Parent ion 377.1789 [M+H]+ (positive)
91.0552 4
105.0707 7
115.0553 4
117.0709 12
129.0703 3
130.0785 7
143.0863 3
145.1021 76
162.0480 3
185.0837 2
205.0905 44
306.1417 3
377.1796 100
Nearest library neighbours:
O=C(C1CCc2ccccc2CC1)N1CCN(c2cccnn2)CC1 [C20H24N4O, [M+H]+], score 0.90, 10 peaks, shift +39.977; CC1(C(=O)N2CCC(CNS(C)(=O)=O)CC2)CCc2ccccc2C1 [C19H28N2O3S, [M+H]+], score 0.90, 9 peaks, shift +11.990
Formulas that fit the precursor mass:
C12H22F2N10S (-0.4 ppm), C19H22F2N4O2 (+1.4 ppm), C11H30Cl2N8S (+6.7 ppm), C18H32O4S2 (-6.9 ppm), C9H26ClFN10OS (+8.5 ppm); 88 CHNOPSFCl formulas within 10 ppm
Composition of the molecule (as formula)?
C19H22F2N4O2
Elucidated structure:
O=C(Cc1ccc2c(c1)CCCC2)N1CCn2c(nn(CC(F)F)c2=O)C1
Instrument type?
Bruker timsTOF Pro 2
CE:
stepped 20/40/60 eV
Collision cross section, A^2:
197.6
